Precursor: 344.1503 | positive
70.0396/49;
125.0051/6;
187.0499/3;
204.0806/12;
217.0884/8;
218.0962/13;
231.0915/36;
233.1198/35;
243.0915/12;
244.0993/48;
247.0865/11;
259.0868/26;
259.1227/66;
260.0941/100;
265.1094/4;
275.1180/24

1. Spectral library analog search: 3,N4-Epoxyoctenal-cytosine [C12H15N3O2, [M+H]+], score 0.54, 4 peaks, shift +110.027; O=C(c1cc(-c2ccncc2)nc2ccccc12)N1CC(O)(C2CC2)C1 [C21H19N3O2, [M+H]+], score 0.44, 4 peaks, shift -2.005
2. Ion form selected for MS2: [M+H]+
3. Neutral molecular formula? C20H17N5O
4. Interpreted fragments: 259.1227 C18H15N2+, 244.0993 C17H12N2+, 70.0396 C2H4N3+
5. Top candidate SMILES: CCc1ccc(-c2cc(C(=O)Nn3cnnc3)c3ccccc3n2)cc1
6. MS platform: Orbitrap ID-X
7. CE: NCE 60%
